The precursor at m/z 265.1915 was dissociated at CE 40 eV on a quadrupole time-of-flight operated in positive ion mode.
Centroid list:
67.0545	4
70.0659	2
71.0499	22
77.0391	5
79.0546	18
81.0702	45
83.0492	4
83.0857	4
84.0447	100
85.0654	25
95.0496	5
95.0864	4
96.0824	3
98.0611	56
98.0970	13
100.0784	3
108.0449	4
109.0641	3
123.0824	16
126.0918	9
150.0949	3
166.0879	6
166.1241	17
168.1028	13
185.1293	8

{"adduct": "[M+H-H2O]+", "neutral_mass": "282.1943", "fragments": "98.0611 C5H8NO+, 85.0654 C5H9O+, 84.0447 C4H6NO+, 81.0702 C6H9+, 71.0499 C4H7O+", "formula": "C15H26N2O3", "rdbe": "4", "groups": "lactam, alcohol, secondary amine", "smiles": "O=C1CCC(NCC2(O)CCCC2)C(C2CCCO2)N1"}
